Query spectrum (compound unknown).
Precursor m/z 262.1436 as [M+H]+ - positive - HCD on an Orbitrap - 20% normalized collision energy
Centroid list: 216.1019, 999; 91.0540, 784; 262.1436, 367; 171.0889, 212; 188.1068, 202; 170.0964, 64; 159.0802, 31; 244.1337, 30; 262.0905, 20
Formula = C15H19NO3
Smiles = CCOC(=O)C1CCN(Cc2ccccc2)CC1=O
